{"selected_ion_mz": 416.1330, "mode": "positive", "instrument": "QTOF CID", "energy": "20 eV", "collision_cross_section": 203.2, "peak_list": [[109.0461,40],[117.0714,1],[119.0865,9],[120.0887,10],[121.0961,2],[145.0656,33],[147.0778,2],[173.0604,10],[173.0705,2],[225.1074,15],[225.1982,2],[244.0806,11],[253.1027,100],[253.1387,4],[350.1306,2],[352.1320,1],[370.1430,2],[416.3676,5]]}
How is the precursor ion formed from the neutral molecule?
[M+H]+
Neutral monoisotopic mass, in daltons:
415.1254
Best-fit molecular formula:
C22H22FNO4S
Peak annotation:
244.0806 C11H15FNO2S+, 109.0461 C7H6F+
Signature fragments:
109.0461 = fluorobenzyl
Elucidated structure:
Cc1ccc2c(CC(=O)N(Cc3ccc(F)cc3)C3CCS(=O)(=O)C3)coc2c1
